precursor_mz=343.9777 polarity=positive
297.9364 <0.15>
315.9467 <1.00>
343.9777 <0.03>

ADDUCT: [M+H]+
NEUTRAL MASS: 342.9705
FORMULA: C12H10INO3
SMILES: CCOC(=O)c1c[nH]c2c(I)cccc2c1=O
INSTRUMENT: Orbitrap ID-X
COLLISION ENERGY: 30% (normalized)
